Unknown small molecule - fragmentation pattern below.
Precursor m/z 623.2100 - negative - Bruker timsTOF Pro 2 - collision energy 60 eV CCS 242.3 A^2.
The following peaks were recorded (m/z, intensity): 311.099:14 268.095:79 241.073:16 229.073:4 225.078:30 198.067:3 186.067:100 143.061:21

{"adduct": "[2M-H]-", "formula": "C13H12N8O2", "smiles": "NC(=O)c1cc(C(=O)NCc2nnn[nH]2)nn1-c1ccccc1"}
